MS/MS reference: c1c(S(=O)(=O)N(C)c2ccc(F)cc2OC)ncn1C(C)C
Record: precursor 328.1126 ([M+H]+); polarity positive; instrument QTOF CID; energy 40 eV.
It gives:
mz        intensity Annotation
=============================
112.056   0.10      C6H7FN+
113.040   0.02      C6H6FO+
140.051   1.00      C7H7FNO+
155.075   0.68
Ion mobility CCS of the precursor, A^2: 172.9
